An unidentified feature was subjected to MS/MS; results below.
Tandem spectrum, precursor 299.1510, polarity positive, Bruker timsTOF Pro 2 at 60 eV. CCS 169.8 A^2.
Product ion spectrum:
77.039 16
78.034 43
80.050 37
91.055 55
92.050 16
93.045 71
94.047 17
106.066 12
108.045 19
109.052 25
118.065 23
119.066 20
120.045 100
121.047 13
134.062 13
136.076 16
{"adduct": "[M+H]+", "formula": "C16H18N4O2", "smiles": "CCOc1ccccc1NCCn1nc2ccccn2c1=O"}
